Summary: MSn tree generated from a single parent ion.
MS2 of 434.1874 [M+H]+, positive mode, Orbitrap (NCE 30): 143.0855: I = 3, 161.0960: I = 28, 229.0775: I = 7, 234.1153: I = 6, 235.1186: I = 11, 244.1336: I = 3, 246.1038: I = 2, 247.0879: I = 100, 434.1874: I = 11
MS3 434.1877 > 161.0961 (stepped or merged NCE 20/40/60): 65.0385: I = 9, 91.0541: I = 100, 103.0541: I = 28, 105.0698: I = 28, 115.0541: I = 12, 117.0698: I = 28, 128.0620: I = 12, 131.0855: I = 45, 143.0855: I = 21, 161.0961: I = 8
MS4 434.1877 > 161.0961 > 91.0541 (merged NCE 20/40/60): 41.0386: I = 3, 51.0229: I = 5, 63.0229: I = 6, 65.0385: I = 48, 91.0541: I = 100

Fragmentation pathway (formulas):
C25H25FN3O3+ -(C14H12FN3O2)-> C11H13O+ -(C4H6O)-> C7H7+
- Best-fit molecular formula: C25H24FN3O3
- SMILES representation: O=C(N1CC(n2nc(-c3cccc(F)c3)ccc2=O)C1)C1(c2ccccc2)CCOCC1
